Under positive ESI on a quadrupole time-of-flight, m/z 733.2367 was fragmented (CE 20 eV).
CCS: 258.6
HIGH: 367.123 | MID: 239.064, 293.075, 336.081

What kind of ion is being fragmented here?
[2M+H]+
What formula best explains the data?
C19H18N4O2S
Product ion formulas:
293.075 C17H13N2OS+, 239.064 C14H11N2S+
SMILES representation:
CNC(=O)NC(=O)CCSc1nnc(-c2ccccc2)c2ccccc12
